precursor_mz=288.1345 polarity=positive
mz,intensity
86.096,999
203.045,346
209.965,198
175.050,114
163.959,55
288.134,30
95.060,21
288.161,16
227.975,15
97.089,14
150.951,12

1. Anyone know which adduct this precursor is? [M+H]+
2. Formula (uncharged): C15H17N3O3
3. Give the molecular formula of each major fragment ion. 203.045 C10H7N2O3+, 175.050 C9H7N2O2+, 86.096 C5H12N+
4. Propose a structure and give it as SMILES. c12ccccc1c(=O)[nH]c(=O)n2CC(=O)N1CCCCC1
5. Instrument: Orbitrap ID-X
6. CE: NCE 15
